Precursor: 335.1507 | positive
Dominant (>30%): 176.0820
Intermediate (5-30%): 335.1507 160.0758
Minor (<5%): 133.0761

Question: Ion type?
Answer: [M+H]+
Question: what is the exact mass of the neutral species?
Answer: 334.1430
Question: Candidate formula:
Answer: C19H18N4O2
Question: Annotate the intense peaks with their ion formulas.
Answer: 176.0820 C9H10N3O+; 160.0758 C10H10NO+
Question: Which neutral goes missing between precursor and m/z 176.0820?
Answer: C10H9NO
Question: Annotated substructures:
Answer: amide; lactam; benzene ring; pyridine; imidazole
Question: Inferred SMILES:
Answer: Cc1ccc2ncc(C(=O)NC(C)c3ccc4c(c3)CC(=O)N4)n2c1
Question: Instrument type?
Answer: Orbitrap ID-X
Question: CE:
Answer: NCE 30%
